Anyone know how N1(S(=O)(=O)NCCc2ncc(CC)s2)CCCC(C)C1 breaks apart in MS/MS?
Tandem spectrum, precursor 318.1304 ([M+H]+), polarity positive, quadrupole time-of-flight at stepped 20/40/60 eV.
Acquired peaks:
1) 87.026 (29)
2) 99.027 (49)
3) 100.112 (385) <C6H14N+>
4) 112.022 (161) <C5H6NS+>
5) 125.030 (40) <C6H7NS+>
6) 126.037 (144) <C6H8NS+>
7) 127.045 (361) <C6H9NS+>
8) 140.053 (149) <C7H10NS+>
9) 155.064 (64) <C7H11N2S+>
10) 219.026 (999) <C7H11N2O2S2+>
11) 221.022 (96)
12) 318.131 (93) <C13H24N3O2S2+>
